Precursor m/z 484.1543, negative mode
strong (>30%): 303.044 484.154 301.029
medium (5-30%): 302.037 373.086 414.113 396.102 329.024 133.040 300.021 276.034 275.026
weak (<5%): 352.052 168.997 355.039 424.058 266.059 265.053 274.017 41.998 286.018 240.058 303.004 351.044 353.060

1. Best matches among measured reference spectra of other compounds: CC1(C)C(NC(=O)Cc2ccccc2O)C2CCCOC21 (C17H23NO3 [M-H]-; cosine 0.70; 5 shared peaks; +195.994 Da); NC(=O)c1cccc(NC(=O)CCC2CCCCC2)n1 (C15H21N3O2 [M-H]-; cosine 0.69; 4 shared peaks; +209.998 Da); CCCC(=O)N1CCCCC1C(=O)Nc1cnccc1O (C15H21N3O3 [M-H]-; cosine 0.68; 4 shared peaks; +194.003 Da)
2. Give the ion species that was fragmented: [M-H]-
3. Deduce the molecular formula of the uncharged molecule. C24H25ClFN5O3
4. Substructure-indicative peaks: 41.998 = cyanate
5. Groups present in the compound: amide; tertiary amine; aniline nitrogen; benzene ring; pyrimidine; aryl fluoride; aryl chloride
6. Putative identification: Afatinib
7. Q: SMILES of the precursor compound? c1(Nc2ncnc3cc(OC4CCOC4)c(NC(=O)C=CCN(C)C)cc23)ccc(F)c(Cl)c1
8. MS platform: Orbitrap ID-X
9. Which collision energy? stepped or merged NCE 20/30/60
